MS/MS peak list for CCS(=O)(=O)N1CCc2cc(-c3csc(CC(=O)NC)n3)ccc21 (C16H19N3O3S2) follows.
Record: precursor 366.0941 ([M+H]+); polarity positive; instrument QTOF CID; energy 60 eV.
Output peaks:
115.0548 5
116.0623 5
130.0657 16
141.0582 4
142.0655 4
143.0686 4
146.0190 13
147.0266 32
169.0762 5
172.0221 20 C10H6NS+
173.0298 82
186.0377 34 C11H8NS+
187.0454 97
213.0486 100 C12H9N2S+
214.0328 5 C12H8NOS+
215.0422 38
228.0726 5
241.0435 41 C13H9N2OS+
246.0825 19 C13H14N2OS+
272.0860 11 C14H14N3OS+
